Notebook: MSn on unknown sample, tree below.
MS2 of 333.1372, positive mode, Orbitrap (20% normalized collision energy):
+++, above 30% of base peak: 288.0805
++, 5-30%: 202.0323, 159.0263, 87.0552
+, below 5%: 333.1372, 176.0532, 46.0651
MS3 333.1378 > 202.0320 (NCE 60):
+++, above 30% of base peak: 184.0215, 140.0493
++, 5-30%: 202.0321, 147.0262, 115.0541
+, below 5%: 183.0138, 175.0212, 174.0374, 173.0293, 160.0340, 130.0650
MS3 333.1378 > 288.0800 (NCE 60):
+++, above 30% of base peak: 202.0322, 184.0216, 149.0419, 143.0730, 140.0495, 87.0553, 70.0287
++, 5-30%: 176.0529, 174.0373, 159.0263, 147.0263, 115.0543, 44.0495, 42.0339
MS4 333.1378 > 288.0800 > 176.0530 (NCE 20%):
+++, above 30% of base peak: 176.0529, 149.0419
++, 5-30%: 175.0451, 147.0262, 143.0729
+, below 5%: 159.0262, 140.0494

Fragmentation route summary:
C16H21N4O2S+ -(C5H13N3O)-> C11H8NOS+
C16H21N4O2S+ -(C2H7N)-> C14H14N3O2S+ -(C4H4N2O2)-> C10H10NS+
adduct	[M+H]+
formula	C16H20N4O2S
smiles	CN(C)C(CNC(=O)N1CCNC1=O)c1csc2ccccc12
